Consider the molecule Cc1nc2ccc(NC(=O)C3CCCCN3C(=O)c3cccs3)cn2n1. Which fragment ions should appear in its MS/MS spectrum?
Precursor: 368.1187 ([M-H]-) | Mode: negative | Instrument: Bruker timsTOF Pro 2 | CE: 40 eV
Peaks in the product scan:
strong (>30%): 82.995 [C4H3S-] 241.109 [C13H13N4O-] 284.115 [C14H14N5O2-]
medium (5-30%): 147.067 [C7H7N4-] 173.046 [C8H5N4O-] 194.064 [C10H12NOS-] 213.078 [C11H9N4O-] 255.076 [C12H9N5O2-] 256.119 [C13H14N5O-]
weak (<5%): 110.060 [C6H8NO-]
